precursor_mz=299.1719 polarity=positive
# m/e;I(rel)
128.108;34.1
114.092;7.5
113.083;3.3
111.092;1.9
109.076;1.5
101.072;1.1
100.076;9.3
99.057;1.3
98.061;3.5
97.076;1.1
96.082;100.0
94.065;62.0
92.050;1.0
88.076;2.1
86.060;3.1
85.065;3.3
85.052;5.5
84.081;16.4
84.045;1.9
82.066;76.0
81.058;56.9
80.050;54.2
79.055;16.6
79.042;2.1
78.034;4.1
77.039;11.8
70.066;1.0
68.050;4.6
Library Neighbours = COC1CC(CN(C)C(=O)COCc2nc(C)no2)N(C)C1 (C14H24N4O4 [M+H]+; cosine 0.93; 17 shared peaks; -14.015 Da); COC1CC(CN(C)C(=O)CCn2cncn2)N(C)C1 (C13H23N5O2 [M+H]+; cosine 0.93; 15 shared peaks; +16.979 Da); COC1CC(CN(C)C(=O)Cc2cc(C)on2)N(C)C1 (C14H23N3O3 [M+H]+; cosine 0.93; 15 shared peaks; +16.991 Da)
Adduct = [M+H]+
Candidate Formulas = C13H22N4O4 (+1.7 ppm), C11H24F2N4OS (+2.5 ppm), C13H22F4N2O (-7.4 ppm), C10H26N4O4S (-9.6 ppm); 21 CHNOPSFCl formulas within 10 ppm
Formula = C13H22N4O4
Precursor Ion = C13H23N4O4+
Fragments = 96.082 C6H10N+, 94.065 C6H8N+, 82.066 C5H8N+
Smiles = COC1CC(CN(C)C(=O)Cn2nc(C)oc2=O)N(C)C1
Instrument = Bruker timsTOF Pro 2
Collision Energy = 60 eV
Ccs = 161.9
